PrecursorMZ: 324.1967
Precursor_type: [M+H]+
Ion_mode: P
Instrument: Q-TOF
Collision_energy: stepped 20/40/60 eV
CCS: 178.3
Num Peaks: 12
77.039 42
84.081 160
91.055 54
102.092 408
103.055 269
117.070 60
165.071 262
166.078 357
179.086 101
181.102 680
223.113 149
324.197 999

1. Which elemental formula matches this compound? C21H25NO2
2. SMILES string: O=C(CC(Cc1ccccc1)c1ccccc1)N1CCC(O)CC1
3. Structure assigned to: 1-(4-hydroxypiperidin-1-yl)-3,4-diphenylbutan-1-one
